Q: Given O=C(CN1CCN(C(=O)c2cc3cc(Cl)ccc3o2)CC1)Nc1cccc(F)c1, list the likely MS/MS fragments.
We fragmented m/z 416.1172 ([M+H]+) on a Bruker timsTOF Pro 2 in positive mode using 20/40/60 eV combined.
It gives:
98.0840/8 99.0919/16 123.0001/15 178.9902/100 222.0322/40 248.0476/19 277.0746/61 416.1178/57
CCS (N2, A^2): 209.4
